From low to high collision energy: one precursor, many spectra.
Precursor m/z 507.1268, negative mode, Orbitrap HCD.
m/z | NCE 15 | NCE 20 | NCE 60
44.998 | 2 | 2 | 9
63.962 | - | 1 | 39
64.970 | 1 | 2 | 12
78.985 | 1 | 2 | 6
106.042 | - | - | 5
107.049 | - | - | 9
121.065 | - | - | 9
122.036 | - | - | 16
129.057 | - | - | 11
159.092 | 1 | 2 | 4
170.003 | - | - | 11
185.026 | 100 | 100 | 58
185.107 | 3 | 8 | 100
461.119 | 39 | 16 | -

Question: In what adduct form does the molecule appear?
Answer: [M+HCOO]-
Question: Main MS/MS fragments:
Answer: 185.107 C12H13N2-, 170.003 C7H6O3S-, 129.057 C9H7N-, 64.970 HO2S-, 63.962 O2S-
Question: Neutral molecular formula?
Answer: C22H26N2O5S2
Question: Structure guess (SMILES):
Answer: COc1ccc(S(=O)(=O)C2CS(=O)(=O)CC2NCCc2c[nH]c3ccccc23)cc1C
